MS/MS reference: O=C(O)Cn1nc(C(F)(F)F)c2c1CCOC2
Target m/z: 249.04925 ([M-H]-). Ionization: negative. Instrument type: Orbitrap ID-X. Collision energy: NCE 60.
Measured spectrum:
HIGH:
68.99529
MID:
105.04554, 135.03621, 155.04245
LOW:
88.01890, 107.03000, 108.02526, 115.02991
